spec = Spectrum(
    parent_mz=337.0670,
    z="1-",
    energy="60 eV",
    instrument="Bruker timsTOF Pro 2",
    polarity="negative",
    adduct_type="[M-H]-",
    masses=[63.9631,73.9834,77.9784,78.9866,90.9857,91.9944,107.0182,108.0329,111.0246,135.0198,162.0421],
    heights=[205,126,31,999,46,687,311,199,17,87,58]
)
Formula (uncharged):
C15H15FN2O4S
Precursor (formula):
C15H14FN2O4S-
Tentative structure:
CC(C(=O)Nc1ccc(Oc2ccc(F)cc2)nc1)S(C)(=O)=O
